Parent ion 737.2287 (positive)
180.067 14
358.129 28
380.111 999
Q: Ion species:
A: [2M+Na]+
Q: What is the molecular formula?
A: C19H19NO6
Q: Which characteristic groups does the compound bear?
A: carboxylic acid; amide; methoxy; benzene ring
Q: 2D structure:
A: COc1cccc(C(CC(=O)O)NC(=O)C2COc3ccccc3O2)c1
Q: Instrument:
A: Bruker timsTOF Pro 2
Q: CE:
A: stepped 20/40/60 eV
Q: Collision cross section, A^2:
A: 257.3
